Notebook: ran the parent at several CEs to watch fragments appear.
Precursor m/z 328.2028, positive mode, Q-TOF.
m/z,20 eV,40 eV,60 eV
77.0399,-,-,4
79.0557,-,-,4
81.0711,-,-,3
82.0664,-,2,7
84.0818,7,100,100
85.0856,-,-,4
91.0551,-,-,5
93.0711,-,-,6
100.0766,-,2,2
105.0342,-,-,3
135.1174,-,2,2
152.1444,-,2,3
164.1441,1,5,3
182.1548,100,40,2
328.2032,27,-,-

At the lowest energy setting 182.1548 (C11H20NO+) is the base peak; at the highest, 84.0818 (C5H10N+) is.
Question: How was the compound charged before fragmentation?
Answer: [M+H]+
Question: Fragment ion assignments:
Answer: 182.1548 C11H20NO+, 84.0818 C5H10N+
Question: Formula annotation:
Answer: C19H25N3O2
Question: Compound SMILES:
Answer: OC1CCCCC1C1CCCN1Cc1nnc(-c2ccccc2)o1
